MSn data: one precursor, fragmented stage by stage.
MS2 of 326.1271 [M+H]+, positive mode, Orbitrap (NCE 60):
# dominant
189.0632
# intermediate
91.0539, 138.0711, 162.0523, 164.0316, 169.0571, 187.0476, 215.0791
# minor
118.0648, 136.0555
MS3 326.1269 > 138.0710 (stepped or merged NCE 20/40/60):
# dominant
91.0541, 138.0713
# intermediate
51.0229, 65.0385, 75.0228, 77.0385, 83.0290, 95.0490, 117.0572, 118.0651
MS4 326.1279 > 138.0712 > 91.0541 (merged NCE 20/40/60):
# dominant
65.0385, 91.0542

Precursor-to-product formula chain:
C16H16F4N3+ -(C8H7F3N2)-> C8H9FN+ -(CH2FN)-> C7H7+
Formula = C16H15F4N3
Smiles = Fc1ccccc1N1CCN(c2cc(C(F)(F)F)ccn2)CC1
Name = 1-(2-fluorophenyl)-4-[4-(trifluoromethyl)pyridin-2-yl]piperazine
